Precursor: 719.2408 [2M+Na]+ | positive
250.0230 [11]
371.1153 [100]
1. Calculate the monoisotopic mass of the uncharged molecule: 348.1256
2. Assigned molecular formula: C16H20N4O3S
3. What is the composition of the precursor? C32H40N8NaO6S2+
4. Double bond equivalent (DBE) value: 9
5. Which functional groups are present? ester, methoxy, urea, benzene ring
6. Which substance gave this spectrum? methyl 4-[5-({[(4-methylphenyl)methyl]carbamoyl}amino)-1,3,4-thiadiazol-2-yl]butanoate
7. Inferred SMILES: COC(=O)CCCc1nnc(NC(=O)NCc2ccc(C)cc2)s1
8. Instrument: Bruker timsTOF Pro 2
9. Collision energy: 40 eV
10. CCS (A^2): 247.7
